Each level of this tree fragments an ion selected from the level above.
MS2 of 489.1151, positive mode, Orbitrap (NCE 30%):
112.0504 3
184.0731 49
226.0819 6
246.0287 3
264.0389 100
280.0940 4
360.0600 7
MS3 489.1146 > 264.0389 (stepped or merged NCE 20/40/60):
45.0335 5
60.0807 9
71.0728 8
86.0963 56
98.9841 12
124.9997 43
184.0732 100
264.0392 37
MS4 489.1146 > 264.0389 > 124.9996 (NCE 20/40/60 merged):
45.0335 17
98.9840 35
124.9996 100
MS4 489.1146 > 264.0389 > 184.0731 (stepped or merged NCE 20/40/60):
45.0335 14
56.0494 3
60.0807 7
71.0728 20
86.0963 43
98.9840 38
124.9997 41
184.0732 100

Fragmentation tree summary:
C14H27N4O11P2+ -(C9H11N3O4)-> C5H16NO7P2+ -(C3H10NO3P)-> C2H6O4P+
C14H27N4O11P2+ -(C9H11N3O4)-> C5H16NO7P2+ -(HO3P)-> C5H15NO4P+
Q: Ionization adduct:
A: [M]+
Q: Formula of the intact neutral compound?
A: C14H27N4O11P2+
Q: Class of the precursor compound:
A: Nucleosides, nucleotides, and analogues > Pyrimidine nucleotides > Pyrimidine ribonucleotides
Q: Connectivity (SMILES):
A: C[N+](C)(C)CCOP(=O)(O)OP(=O)(O)OCC1OC(n2ccc(N)nc2=O)C(O)C1O
Q: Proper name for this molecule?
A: CDP-choline
